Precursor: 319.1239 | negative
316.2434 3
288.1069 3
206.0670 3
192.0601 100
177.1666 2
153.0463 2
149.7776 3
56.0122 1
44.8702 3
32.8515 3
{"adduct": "[M-H]-", "formula": "C15H20N4O2S", "precursor_ion": "C15H19N4O2S-", "fragments": "192.0601 C9H10N3S-", "smiles": "Cc1ccc(Cn2nccc2NC(=O)NCC2CCCO2)s1", "instrument": "Bruker timsTOF Pro 2", "collision_energy": "stepped 20/40/60 eV", "ccs": "188.7"}
